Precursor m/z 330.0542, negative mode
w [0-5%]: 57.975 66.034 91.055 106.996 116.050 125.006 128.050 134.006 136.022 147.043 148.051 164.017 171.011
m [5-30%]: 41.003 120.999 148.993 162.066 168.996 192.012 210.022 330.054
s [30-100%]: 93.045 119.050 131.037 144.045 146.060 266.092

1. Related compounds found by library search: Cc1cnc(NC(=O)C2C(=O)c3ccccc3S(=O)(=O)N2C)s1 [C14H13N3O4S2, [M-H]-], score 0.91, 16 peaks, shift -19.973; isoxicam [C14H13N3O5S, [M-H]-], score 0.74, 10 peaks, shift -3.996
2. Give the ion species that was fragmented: [M-H]-
3. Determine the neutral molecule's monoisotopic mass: 331.0627
4. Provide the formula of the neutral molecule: C15H13N3O4S
5. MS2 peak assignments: 266.092 C15H12N3O2-; 210.022 C9H8NO3S-; 192.012 C9H6NO2S-; 146.060 C9H8NO-; 131.037 C8H5NO-; 119.050 C8H7O-; 93.045 C5H5N2-; 41.003 C2HO-
6. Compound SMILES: c1cccnc1NC(=O)C1=C(O)c2ccccc2S(=O)(=O)N1C
7. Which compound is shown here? piroxicam
8. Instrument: Orbitrap ID-X, MSn scans merged into one pseudo-MS2
9. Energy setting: merged NCE 20/30/40/60
